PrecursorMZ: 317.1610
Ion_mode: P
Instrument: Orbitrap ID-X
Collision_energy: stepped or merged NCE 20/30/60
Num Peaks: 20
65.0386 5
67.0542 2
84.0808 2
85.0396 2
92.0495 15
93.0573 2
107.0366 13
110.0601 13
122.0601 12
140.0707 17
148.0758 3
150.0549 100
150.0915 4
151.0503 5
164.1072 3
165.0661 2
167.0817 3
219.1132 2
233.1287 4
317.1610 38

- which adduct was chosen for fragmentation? [M+H]+
- What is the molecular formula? C16H20N4O3
- Functional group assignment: amide, methoxy, pyridine, pyrazole
- Elucidated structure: COc1cncc(C(=O)NC2CCCC2Oc2cn[nH]c2)c1C
